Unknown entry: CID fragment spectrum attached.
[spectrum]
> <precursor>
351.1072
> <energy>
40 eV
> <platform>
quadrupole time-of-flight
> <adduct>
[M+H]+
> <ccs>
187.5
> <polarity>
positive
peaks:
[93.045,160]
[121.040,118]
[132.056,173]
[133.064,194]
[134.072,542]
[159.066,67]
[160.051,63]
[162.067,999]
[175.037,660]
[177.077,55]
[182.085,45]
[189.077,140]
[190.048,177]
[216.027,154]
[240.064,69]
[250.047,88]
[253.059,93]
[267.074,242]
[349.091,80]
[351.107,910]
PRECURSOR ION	C16H14F3N4O2+
FRAGMENTS	216.027 C9H5F3NO2+; 190.048 C8H7F3NO+; 189.077 C9H9N4O+; 175.037 C8H6F3O+; 162.067 C8H8N3O+; 159.066 C8H7N4+; 134.072 C7H8N3+; 132.056 C7H6N3+
FORMULA	C16H13F3N4O2
RDBE	11
SMILES	Cc1nnc2ccc(C(=O)NCc3ccc(OC(F)(F)F)cc3)cn12
